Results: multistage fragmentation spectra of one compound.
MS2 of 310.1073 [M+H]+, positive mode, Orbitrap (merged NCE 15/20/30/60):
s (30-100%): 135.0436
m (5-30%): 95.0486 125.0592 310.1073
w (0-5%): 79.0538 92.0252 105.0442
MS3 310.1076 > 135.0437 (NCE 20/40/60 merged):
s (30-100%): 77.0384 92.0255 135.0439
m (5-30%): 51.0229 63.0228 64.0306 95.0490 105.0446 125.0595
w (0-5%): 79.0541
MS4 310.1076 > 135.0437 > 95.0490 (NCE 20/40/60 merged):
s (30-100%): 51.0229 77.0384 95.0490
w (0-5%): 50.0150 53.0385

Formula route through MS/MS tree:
C18H16NO4+ -(C10H9NO2)-> C8H7O2+ -(C2O)-> C6H7O+
{"formula": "C18H15NO4", "name": "1-methyl-2-oxo-1,2-dihydro-4-quinolinyl 4-methoxybenzoate", "smiles": "COc1ccc(C(=O)Oc2cc(=O)n(C)c3ccccc23)cc1"}
